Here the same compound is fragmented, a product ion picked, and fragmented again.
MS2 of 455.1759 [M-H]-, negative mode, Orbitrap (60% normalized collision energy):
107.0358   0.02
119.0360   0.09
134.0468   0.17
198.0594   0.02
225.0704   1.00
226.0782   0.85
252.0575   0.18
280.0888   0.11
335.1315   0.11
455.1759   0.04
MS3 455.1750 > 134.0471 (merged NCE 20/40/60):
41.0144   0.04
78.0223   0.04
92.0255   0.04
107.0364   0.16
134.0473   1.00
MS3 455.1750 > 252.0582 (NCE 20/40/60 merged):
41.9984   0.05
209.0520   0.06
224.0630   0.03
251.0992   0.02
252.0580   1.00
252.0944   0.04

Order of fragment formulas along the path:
C24H20FN8O- -(C19H16FN3O)-> C5H4N5-
C24H20FN8O- -(C10H13N5)-> C14H7FN3O-
- Provide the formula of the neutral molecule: C24H21FN8O
- Structural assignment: O=C(Nc1ccc2nc(-c3cccc(F)c3)[nH]c2c1)C1CCN(c2ccc3nncn3n2)CC1
